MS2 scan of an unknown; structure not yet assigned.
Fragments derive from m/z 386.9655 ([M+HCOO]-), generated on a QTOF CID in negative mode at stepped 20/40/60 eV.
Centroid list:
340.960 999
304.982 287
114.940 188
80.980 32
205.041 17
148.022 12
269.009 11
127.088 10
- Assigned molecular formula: C10H12Cl2N2O3S2
- Structure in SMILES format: C1(C(=O)NC)CCN(S(=O)(=O)c2cc(Cl)sc2Cl)C1
